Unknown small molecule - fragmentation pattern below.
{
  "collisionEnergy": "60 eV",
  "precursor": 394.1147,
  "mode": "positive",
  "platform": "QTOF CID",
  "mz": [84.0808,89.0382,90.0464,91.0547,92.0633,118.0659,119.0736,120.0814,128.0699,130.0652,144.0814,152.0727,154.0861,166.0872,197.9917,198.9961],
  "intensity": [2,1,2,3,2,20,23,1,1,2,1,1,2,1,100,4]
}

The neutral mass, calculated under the [M+H]+ assumption, is 394.1147 - 1.0073 = 393.1074 Da.
The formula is C18H24BrN3O2 (+5.7 ppm, RDBE 8).
Explaining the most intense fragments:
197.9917 C8H9BrN+, loss of C10H16N2O2
119.0736 C8H9N+, loss of C10H16BrN2O2
118.0659 C8H8N+, loss of C10H17BrN2O2
Here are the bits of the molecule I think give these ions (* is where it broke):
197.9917 *CN(*)c1ccc(Br)c(C)c1
Candidate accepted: CNCC1CCN(C(=O)C2CC(=O)N(c3ccc(Br)c(C)c3)C2)C1, C18H24BrN3O2.
Stereo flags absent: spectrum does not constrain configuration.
